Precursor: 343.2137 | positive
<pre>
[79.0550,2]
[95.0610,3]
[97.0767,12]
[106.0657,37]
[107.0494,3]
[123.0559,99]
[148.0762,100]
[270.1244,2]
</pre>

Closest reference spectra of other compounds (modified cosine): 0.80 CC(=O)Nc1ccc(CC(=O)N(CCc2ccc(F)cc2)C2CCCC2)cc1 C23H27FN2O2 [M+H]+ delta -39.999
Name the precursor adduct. [M+H]+
Top-ranked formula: C19H26N4O2
Q: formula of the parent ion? C19H27N4O2+
Structure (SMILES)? CCc1c(C(=O)NCc2cccc(NC(C)=O)c2)cnn1C(C)(C)C
Instrument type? Bruker timsTOF Pro 2
CE: 40 eV
CCS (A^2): 179.3
